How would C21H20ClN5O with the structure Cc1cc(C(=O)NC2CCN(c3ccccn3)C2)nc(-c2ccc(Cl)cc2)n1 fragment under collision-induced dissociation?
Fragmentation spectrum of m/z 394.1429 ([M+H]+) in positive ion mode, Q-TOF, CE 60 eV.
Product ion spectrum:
strong (>30%): 147.092 78.034 132.069 107.061 138.011 131.061 145.077 119.061 190.098 203.038 205.053
medium (5-30%): 118.066 162.011 130.065 95.061 105.045 80.050
